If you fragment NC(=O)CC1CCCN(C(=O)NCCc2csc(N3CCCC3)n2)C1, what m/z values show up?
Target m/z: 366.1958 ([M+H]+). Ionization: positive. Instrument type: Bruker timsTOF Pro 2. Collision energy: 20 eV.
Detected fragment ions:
strong (>30%): 224.0859 [C10H14N3OS+] 181.0803 [C9H13N2S+] 366.1970 [C17H28N5O2S+] 143.1185 [C7H15N2O+]
CCS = 186.0
